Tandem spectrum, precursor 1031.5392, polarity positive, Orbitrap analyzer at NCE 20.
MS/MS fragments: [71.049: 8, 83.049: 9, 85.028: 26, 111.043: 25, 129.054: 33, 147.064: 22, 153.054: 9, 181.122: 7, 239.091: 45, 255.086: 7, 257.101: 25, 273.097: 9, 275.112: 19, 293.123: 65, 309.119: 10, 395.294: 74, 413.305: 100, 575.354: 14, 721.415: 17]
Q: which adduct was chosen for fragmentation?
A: [M+H-H2O]+
Q: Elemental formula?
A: C51H84O22
Q: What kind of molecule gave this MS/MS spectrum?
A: Lipids and lipid-like molecules > Steroids and steroid derivatives
Q: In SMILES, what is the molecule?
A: OCC1OC(OC2CCC3(C)C(=CCC4C3CCC3(C)C4CC4OC(CCC(C)COC5OC(CO)C(O)C(O)C5O)(OC)C(C)C43)C2)C(O)C(OC2OC(C)C(O)C(O)C2O)C1OC1OC(CO)C(O)C1O
Q: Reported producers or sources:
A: Paris polyphylla
